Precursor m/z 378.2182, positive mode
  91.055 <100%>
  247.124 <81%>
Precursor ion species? [M+H]+. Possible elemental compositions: C23H27N3O2 (+1.6 ppm), C13H25F2N9O2 (+2.6 ppm), C16H32FN5S2 (+6.9 ppm); 44 CHNOPSFCl formulas within 10 ppm. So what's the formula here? C23H27N3O2. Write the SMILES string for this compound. OC1(CNCc2cn(Cc3ccccc3)nc2-c2ccccc2)CCOCC1. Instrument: Bruker timsTOF Pro 2. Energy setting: 20/40/60 eV combined. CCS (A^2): 196.1.
